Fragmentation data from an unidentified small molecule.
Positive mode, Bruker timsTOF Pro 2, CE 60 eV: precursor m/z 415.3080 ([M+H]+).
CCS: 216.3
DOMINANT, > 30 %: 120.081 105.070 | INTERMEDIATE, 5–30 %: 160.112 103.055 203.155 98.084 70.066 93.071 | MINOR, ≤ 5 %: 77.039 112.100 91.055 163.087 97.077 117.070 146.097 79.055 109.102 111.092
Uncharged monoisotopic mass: 414.2995. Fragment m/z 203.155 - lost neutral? C11H20N2O2. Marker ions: 91.055 = benzyl/tropylium; 77.039 = phenyl. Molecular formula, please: C24H38N4O2. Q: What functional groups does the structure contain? tertiary amine; urea; benzene ring; piperazine. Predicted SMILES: CN1CCN(CC(NC(=O)NC2CCC3(CCOCC3)CC2)c2ccccc2)CC1. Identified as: 1-[2-(4-methylpiperazin-1-yl)-1-phenylethyl]-3-{3-oxaspiro[5.5]undecan-9-yl}urea.
